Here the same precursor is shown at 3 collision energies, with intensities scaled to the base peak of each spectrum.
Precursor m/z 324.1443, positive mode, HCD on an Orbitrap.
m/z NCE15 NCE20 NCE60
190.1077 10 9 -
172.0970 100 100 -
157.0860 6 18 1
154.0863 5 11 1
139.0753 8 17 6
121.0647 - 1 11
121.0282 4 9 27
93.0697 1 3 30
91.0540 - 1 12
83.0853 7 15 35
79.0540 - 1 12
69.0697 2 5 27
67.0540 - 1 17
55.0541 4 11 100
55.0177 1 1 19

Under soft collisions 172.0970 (C8H14NO3+) leads; under hard collisions 55.0541 (C4H7+) leads.
1. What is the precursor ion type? [M+H]+
2. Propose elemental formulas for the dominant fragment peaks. 190.1077 C8H16NO4+, 172.0970 C8H14NO3+, 157.0860 C8H13O3+, 154.0863 C8H12NO2+, 139.0753 C8H11O2+, 121.0647 C8H9O+, 121.0282 C7H5O2+, 93.0697 C7H9+
3. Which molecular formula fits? C16H21NO6
4. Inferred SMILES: COC(=O)c1ccc(OC(=O)CCCCCCC(=O)NO)cc1
5. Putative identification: Remetinostat
